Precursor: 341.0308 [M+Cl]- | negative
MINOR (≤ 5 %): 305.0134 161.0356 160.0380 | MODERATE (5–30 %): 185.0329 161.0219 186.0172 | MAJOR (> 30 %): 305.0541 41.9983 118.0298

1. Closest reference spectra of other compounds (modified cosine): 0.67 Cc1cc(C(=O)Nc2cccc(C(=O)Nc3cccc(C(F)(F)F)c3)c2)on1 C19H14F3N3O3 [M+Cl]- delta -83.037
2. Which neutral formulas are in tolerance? C15H9F3N2O2 (-0.7 ppm), C9H17ClF2N2O3S (-0.8 ppm), C7H13F3N4O4S (+1.4 ppm); 39 CHNOPSFCl formulas within 5 ppm
3. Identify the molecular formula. C15H9F3N2O2
4. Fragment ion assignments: 305.0541 C15H8F3N2O2-; 41.9983 CNO-
5. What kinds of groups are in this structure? benzene ring, pyrimidine, trifluoromethyl
6. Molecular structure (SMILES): O=c1[nH]c2ccccc2c(=O)n1-c1cccc(C(F)(F)F)c1
7. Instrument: Orbitrap ID-X, MSn scans merged into one pseudo-MS2
8. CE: NCE 15/20/40/60 merged
